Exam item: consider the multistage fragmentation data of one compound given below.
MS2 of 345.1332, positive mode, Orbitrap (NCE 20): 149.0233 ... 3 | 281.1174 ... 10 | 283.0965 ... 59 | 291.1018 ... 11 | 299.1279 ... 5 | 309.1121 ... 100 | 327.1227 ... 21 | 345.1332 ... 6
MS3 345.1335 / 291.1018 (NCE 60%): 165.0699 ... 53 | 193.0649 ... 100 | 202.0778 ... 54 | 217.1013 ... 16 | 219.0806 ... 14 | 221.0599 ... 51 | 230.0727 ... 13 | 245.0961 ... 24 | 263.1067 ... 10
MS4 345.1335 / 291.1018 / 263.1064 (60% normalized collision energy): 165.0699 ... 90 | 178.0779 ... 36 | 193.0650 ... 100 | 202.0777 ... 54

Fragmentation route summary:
C19H21O6+, minus H6O3 gives C19H15O3+, minus CO gives C18H15O2+
Which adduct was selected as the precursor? [M+H]+. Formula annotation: C19H20O6. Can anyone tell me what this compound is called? Elmycin A. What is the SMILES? CC1CC(=O)C2=C(C1)CC(O)C1(O)C2C(=O)c2cccc(O)c2C1O. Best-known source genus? Streptomyces.
